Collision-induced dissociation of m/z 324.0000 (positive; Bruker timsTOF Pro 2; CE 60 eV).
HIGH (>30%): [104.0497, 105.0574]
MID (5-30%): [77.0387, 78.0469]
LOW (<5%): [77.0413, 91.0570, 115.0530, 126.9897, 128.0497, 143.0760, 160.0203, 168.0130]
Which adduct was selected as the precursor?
[M+H-CH3OH]+
Chemical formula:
C14H13NO6S2
Identify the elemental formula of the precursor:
C13H10NO5S2+
Interpreted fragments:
105.0574 C7H7N+, 104.0497 C7H6N+, 77.0387 C6H5+
Q: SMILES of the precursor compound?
C(=O)(O)c1csc(S(=O)(=O)Nc2cc(C(=O)OC)ccc2C)c1
